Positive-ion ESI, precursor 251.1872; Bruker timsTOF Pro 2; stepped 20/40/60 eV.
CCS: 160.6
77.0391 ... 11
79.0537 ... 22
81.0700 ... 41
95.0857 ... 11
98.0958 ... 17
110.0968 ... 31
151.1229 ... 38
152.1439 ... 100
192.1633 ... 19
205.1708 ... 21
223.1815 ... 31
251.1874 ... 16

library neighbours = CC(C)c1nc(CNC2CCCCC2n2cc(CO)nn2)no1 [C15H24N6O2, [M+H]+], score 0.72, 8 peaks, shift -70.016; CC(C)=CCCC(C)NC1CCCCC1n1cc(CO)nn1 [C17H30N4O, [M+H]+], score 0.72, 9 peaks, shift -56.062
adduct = [M+H]+
candidate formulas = C13H22N4O (+2.2 ppm), C10H23FN4O2 (-2.3 ppm), C12H27ClN2O (-5.1 ppm), C12H26O5 (+7.6 ppm); 5 CHNOPSFCl formulas within 10 ppm
formula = C13H22N4O
precursor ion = C13H23N4O+
smiles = C=C(C)CNC1CCCCC1n1cc(CO)nn1
